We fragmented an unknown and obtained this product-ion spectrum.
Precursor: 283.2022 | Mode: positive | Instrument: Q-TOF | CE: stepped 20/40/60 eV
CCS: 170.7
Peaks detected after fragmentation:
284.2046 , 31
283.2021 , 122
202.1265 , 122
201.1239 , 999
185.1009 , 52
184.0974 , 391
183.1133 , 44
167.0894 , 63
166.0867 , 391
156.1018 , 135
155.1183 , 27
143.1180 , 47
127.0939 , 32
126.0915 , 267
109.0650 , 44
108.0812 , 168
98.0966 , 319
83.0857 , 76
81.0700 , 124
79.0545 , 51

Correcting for [M+H]+, the parent compound comes out at 283.2022 - 1.0073 = 282.1949 Da.
10 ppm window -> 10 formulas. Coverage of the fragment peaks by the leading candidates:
C8H26N8OS -0.4 ppm, 67%
C15H26N2O3 +2.1 ppm, 91%
C13H28F2N2S +2.8 ppm, 53%
C13H23FN6 -6.7 ppm, 22%
C8H23FN8O2 +7.5 ppm, 26%
Top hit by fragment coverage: C15H26N2O3 [+2.1 ppm, RDBE 4]
Consistent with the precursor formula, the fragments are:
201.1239 C9H17N2O3+, loss of C6H10
184.0974 C9H14NO3+, loss of C6H13N
166.0867 C9H12NO2+, loss of C6H15NO
156.1018 C8H14NO2+, loss of C7H13NO
126.0915 C7H12NO+, loss of C8H15NO2
108.0812 C7H10N+, loss of C8H17NO3
98.0966 C6H12N+, loss of C9H15NO3
83.0857 C6H11+, loss of C9H16N2O3
81.0700 C6H9+, loss of C9H18N2O3
These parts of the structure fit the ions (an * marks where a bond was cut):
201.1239 *OCC(=O)N1CC(C(N)=O)CCC1C
184.0974 *OCC(=O)N1CC(C(*)=O)CCC1C
166.0867 *CC(=O)N1CC(C(*)=O)CCC1C
98.0966 *C1CCC(C)N(*)C1
Taken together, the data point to CC1CCC(C(N)=O)CN1C(=O)COC1CCCCC1 (C15H26N2O3).
